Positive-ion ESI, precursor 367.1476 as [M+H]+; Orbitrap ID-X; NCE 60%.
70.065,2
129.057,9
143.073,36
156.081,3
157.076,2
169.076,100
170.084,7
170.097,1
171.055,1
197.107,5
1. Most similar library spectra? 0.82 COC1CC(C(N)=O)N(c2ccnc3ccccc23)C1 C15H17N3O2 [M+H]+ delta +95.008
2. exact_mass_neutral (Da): 366.1402
3. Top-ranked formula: C21H22N2O2S
4. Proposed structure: Cc1ccc(S(=O)(=O)c2cnc3ccccc3c2N2CCCC2)cc1C
